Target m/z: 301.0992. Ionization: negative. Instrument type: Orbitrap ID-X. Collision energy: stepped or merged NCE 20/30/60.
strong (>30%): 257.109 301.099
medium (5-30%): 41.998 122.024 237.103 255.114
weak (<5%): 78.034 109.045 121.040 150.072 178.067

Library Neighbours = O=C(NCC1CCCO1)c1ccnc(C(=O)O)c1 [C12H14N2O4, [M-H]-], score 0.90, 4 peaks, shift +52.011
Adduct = [M-H]-
Formula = C16H15FN2O3
Precursor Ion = C16H14FN2O3-
Fragments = 257.109 C15H14FN2O-; 237.103 C15H13N2O-; 122.024 C6H4NO2-; 109.045 C7H6F-; 41.998 CNO-
Smiles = O=C(O)c1cc(C(=O)NCCCc2cccc(F)c2)ccn1
